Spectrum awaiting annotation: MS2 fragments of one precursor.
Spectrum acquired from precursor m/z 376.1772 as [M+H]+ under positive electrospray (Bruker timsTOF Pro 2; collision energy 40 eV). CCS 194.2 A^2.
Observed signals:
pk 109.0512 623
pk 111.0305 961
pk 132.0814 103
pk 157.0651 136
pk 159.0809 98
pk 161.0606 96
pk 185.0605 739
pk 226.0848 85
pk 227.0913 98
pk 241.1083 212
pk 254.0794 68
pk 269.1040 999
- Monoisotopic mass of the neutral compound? 375.1695
- Write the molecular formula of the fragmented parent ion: C21H22N5O2+
- MS2 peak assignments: 269.1040 C14H13N4O2+; 254.0794 C13H10N4O2+; 241.1083 C13H13N4O+; 227.0913 C12H11N4O+; 185.0605 C12H9O2+; 159.0809 C11H11O+; 157.0651 C11H9O+; 132.0814 C9H10N+
- Interpret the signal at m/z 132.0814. C9H10N+
- What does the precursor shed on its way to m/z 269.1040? C7H9N
- What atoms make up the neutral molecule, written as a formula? C21H21N5O2
- Unsaturation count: 14
- Present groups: amide, methoxy, aniline nitrogen, benzene ring
- Putative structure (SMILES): COc1ccc(C2C(C(=O)Nc3ccccc3C)=C(C)Nc3ncnn32)cc1
